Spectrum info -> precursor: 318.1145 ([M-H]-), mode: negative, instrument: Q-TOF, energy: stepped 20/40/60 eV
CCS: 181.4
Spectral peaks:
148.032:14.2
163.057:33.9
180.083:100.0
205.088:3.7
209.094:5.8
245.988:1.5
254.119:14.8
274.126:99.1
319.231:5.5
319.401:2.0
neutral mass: 319.1220
fragments: 274.126 C16H17FNO2-, 254.119 C16H16NO2-, 180.083 C10H11FNO-, 163.057 C10H8FO-, 148.032 C9H5FO-
formula: C17H18FNO4
smiles: Cc1cc(CNC(=O)C(C)Cc2cccc(F)c2)oc1C(=O)O
